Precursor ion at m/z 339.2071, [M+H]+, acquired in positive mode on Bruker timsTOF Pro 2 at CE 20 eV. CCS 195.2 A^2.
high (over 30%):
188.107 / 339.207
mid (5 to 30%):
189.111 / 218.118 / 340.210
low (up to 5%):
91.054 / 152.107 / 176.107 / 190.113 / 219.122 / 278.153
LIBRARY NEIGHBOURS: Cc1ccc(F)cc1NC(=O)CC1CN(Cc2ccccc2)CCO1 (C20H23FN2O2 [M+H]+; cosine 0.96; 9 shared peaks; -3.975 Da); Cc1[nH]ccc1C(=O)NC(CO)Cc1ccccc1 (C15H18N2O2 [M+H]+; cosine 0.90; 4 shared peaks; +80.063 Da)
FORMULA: C21H26N2O2
FRAGMENTS: 218.118 C13H16NO2+; 188.107 C12H14NO+; 91.054 C7H7+
RDBE: 10
SMILES: Cc1cc(C)cc(NC(=O)CC2CN(Cc3ccccc3)CCO2)c1
